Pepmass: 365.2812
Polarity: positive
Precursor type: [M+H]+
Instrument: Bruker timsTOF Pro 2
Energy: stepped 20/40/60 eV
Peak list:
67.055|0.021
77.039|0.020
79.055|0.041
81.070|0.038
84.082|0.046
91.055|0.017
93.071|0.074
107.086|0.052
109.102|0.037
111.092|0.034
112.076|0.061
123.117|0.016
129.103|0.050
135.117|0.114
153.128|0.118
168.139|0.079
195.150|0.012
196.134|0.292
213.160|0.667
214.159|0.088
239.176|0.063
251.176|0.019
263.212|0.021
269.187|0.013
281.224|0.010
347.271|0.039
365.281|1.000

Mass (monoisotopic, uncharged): 364.2726
Which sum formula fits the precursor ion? C21H37N2O3+
Which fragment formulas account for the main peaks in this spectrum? 213.160 C11H21N2O2+; 196.134 C11H18NO2+; 153.128 C10H17O+
Assignment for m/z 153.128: C10H17O+
The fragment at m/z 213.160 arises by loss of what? C10H16O
Which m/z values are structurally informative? 84.082 = tetrahydropyridinium (piperidine type)
Formula: C21H36N2O3
Sum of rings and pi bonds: 5
Which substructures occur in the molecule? amide, piperidine
Assigned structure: CC(C)(C)C(=O)N1CCCC(C(=O)NC2CCOC3(CCCCC3)C2)C1
